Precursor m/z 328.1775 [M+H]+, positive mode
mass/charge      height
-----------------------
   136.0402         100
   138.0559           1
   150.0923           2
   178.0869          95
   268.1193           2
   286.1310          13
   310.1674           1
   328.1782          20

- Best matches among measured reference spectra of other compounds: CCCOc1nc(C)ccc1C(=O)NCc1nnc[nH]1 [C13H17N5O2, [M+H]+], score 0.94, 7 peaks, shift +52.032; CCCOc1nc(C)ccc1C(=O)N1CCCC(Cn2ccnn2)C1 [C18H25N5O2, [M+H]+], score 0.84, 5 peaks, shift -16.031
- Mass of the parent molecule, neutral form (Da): 327.1695
- What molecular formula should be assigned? C17H21N5O2
- Write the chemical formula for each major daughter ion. 286.1310 C14H16N5O2+, 178.0869 C10H12NO2+, 136.0402 C7H6NO2+
- Losses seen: C3H6 (propene) to 286.1310
- Index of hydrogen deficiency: 10
- Best-matching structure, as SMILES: c1(NC(=O)c2ccc(C)nc2OCCC)nn(C(C)C)cc1C#N
- Which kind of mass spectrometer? Bruker timsTOF Pro 2
- Collision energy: 20 eV
- CCS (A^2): 180.0
